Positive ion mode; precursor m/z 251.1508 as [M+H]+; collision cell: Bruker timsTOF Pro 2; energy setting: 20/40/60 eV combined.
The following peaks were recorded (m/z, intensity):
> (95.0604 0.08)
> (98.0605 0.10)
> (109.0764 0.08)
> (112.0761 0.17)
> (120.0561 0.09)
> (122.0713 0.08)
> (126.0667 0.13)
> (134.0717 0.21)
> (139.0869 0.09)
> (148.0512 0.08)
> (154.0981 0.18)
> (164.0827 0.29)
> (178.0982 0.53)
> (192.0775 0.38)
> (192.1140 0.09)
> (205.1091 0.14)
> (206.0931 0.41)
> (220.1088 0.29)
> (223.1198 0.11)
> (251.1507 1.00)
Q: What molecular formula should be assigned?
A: C12H18N4O2
Q: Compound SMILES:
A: C1(Nc2cncc(OCC)n2)CCC(=O)N(C)C1
